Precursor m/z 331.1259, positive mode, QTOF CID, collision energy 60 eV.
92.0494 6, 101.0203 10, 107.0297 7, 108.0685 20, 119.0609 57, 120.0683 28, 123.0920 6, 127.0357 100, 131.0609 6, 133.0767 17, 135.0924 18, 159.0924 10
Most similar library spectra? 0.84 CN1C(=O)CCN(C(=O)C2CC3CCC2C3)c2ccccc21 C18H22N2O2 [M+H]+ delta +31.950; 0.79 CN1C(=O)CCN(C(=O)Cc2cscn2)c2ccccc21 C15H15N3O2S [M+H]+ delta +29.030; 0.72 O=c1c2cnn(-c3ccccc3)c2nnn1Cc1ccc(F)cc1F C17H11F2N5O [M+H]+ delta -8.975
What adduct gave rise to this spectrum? [M+H]+
Molecule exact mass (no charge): 330.1180
What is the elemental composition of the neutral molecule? C18H16F2N2O2
Structure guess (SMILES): CN1C(=O)CCN(C(=O)Cc2cccc(F)c2F)c2ccccc21
